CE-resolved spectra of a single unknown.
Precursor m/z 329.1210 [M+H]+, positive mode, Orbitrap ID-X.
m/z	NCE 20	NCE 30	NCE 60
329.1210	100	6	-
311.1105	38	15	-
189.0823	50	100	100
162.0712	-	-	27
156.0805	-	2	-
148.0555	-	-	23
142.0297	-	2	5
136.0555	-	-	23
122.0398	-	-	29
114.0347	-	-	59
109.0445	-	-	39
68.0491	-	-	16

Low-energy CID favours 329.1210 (C17H15F2N4O+), whereas high-energy CID favours 189.0823 (C11H10FN2+).
- What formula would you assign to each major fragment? 311.1105 C17H13F2N4+; 189.0823 C11H10FN2+; 109.0445 C7H6F+
- Which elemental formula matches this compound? C17H14F2N4O
- Deduced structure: c1cc(F)ccc1-n1ccc(CCNC(=O)c2ccc(F)cn2)n1
